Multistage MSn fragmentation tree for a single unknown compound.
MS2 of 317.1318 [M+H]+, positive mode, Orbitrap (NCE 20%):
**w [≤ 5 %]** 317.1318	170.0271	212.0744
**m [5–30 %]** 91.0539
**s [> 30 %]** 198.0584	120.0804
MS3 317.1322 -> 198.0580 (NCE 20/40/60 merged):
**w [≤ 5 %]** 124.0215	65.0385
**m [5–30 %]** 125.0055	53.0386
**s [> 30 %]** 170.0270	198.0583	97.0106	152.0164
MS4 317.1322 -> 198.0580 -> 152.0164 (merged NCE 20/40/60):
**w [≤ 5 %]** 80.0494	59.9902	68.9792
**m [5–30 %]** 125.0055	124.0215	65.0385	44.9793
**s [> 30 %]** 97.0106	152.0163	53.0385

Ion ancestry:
C17H21N2O2S+ -(C8H9N)-> C9H12NO2S+ -(C2H6O)-> C7H6NOS+
Formula: C17H20N2O2S
Class: Organoheterocyclic compounds > Thienopyridines
Smiles: CCOC(=O)c1c(N)sc2c1CCN(Cc1ccccc1)C2
Name: Tinoridine
